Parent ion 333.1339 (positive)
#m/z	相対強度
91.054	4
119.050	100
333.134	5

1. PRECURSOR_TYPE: [M+H]+
2. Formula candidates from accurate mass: C11H20N6O4S (-0.2 ppm), C11H17F5N4O2 (-1.6 ppm), C19H16N4O2 (-2.1 ppm), C13H24Cl2F2N2O (+9.8 ppm), C14H21F5OS (+9.9 ppm); 68 CHNOPSFCl formulas within 10 ppm
3. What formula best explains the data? C19H16N4O2
4. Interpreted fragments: 119.050 C8H7O+; 91.054 C7H7+
5. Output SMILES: Cc1ccc(C(=O)Nc2ccccc2NC(=O)c2ccnnc2)cc1
6. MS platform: Bruker timsTOF Pro 2
7. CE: 20 eV
8. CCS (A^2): 186.3
